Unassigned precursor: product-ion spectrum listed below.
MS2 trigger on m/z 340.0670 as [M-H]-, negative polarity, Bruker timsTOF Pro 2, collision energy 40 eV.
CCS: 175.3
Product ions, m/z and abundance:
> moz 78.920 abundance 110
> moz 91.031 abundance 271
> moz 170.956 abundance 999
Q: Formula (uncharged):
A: C14H20BrN3O2
Q: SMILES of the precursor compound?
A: O1C(C)(C)CC(NC(=O)Nc2ccncc2Br)C1(C)C
